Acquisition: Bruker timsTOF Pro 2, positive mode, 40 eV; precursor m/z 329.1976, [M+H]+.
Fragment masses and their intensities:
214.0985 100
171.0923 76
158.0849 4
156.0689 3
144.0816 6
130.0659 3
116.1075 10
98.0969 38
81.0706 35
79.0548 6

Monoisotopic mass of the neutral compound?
328.1899
Formula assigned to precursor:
C18H25N4O2+
Exercise: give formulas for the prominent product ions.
214.0985 C12H12N3O+, 171.0923 C11H11N2+, 158.0849 C10H10N2+, 156.0689 C10H8N2+, 116.1075 C6H14NO+, 98.0969 C6H12N+, 81.0706 C6H9+, 79.0548 C6H7+
What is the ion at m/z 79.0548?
C6H7+
Lost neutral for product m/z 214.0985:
C6H13NO
Suggest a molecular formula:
C18H24N4O2
Ring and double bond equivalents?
9
Detected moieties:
alcohol, urea, benzene ring, pyrazole
2D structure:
O=C(NCCc1ccc(-n2cccn2)cc1)NCC1CCCC1O
